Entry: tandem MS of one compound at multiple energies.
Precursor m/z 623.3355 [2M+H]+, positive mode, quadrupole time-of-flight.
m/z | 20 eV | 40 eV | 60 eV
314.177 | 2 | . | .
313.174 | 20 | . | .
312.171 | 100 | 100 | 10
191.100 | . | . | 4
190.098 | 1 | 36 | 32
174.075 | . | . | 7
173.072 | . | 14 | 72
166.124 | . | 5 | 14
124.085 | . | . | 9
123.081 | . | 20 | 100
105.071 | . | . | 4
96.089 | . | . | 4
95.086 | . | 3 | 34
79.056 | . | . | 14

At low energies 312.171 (C18H22N3O2+) dominates the spectrum; 123.081 (C8H11O+) does so at high energies.
- Give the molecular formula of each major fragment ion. 312.171 C18H22N3O2+, 190.098 C10H12N3O+, 173.072 C10H9N2O+, 166.124 C10H16NO+, 123.081 C8H11O+, 95.086 C7H11+, 79.056 C6H7+
- Deduce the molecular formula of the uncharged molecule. C18H21N3O2
- Predicted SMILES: O=C(NCCn1ncc2ccccc2c1=O)C1C2CCCCC21
